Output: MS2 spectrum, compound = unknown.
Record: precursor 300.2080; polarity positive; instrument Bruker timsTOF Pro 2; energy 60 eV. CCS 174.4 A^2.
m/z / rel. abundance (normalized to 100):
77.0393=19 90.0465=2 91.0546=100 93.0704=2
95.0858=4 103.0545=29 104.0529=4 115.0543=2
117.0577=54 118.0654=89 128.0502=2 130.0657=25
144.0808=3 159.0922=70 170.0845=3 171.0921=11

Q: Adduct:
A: [M+H]+
Q: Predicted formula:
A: C18H25N3O
Q: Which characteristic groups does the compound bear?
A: alcohol; secondary amine; benzene ring; imidazole
Q: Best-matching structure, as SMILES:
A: Cc1ncc(CNC2CCCC2(C)CO)n1-c1ccccc1
Q: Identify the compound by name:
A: (1-methyl-2-{[(2-methyl-1-phenyl-1H-imidazol-5-yl)methyl]amino}cyclopentyl)methanol
